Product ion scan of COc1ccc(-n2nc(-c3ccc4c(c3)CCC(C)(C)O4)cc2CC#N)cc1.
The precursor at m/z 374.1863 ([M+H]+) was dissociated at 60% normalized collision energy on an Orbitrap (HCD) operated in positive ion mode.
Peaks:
{picco 69.0699: 30 C5H9+, picco 103.0543: 100 C8H7+, picco 119.0493: 13 C8H7O+, picco 131.0493: 32 C9H7O+, picco 161.0713: 14, picco 188.0823: 53, picco 249.1026: 13 C16H13N2O+, picco 250.1105: 16 C16H14N2O+, picco 260.0379: 34, picco 290.1297: 26 C18H16N3O+, picco 318.1246: 95 C19H16N3O2+}
